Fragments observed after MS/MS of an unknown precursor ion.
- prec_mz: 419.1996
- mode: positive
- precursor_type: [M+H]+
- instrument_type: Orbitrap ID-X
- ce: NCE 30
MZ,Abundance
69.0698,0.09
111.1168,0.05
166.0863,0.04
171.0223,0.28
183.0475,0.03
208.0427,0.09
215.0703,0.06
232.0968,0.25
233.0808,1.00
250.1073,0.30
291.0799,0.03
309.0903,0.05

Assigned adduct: [M+H]+. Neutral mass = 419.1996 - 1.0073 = 418.1923 Da.
Note: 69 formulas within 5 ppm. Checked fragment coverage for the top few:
C20H32F2N2OS2 -0.2 ppm, 80%
C12H28F2N8O4S +0.2 ppm, 74%
C22H30N2O4S -0.7 ppm, 100%
A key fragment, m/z 166.0863, matches C9H12NO2+ derived from C22H30N2O4S and has no counterpart in C20H32F2N2OS2.
Formula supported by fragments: C22H30N2O4S, -0.7 ppm, RDBE 9.
Product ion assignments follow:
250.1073 C13H16NO4+, loss of C9H15NS
233.0808 C13H13O4+, loss of C9H18N2S
232.0968 C13H14NO3+, loss of C9H17NOS
208.0427 C10H10NO2S+, loss of C12H21NO2
171.0223 C6H7N2O2S+, loss of C16H24O2
Structural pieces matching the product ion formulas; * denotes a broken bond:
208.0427 *C(=S)NC(*)c1cc(OC)ccc1OC
171.0223 *OC(=O)C1=C(C)NC(=S)NC1*
Final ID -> COc1ccc(OC)c(C2NC(=S)NC(C)=C2C(=O)OC2CCC(C)C(C)C2)c1 | C22H30N2O4S
